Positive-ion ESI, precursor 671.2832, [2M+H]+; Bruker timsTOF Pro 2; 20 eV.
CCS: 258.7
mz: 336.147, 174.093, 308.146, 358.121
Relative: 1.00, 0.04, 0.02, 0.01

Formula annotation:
C18H17N5O2
Exercise: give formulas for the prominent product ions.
336.147 C18H18N5O2+; 174.093 C11H12NO+
Structure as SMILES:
O=C(NCc1ccc(NC(=O)C2CC2)cc1)c1ccc2[nH]nnc2c1
